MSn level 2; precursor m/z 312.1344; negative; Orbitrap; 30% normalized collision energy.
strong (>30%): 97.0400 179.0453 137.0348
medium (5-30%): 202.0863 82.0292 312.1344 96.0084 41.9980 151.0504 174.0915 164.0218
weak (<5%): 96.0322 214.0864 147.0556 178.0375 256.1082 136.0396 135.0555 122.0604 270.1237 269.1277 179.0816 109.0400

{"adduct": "[M-H]-", "neutral_mass": "313.1426", "fragments": "179.0453 C8H7N2O3-; 137.0348 C6H5N2O2-; 97.0400 C4H5N2O-", "diagnostic_ions": "41.9980 = cyanate", "formula": "C17H19N3O3", "rdbe": "10", "groups": "amide; lactam; benzene ring", "smiles": "CCc1ccc(N2CC(C(=O)Nc3cc(C)on3)CC2=O)cc1", "name": "1-(4-ethylphenyl)-N-(5-methyl-1,2-oxazol-3-yl)-5-oxopyrrolidine-3-carboxamide"}
